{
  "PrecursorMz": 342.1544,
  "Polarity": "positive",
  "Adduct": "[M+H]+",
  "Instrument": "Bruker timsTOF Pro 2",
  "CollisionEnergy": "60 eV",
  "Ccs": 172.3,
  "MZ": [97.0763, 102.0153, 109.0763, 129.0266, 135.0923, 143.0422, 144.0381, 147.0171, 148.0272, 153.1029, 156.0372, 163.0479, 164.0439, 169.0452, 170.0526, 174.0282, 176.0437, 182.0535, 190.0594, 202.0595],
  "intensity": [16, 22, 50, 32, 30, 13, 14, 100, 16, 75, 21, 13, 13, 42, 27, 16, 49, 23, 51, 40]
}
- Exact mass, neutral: 341.1463
- The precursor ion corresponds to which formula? C15H19F3N5O+
- Identify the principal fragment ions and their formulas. 190.0594 C7H7F3N3+; 153.1029 C8H13N2O+; 147.0171 C5H2F3N2+
- Give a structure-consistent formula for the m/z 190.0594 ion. C7H7F3N3+
- Which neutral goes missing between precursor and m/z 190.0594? C8H12N2O
- Neutral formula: C15H18F3N5O
- Unsaturation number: 8
- Which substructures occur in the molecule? morpholine, pyrazole, pyrimidine, trifluoromethyl
- Give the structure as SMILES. C1C(Cn2nc(C)cc2C)OCCN1c1nccc(C(F)(F)F)n1
- Record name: 2-[(3,5-dimethyl-1H-pyrazol-1-yl)methyl]-4-[4-(trifluoromethyl)pyrimidin-2-yl]morpholine
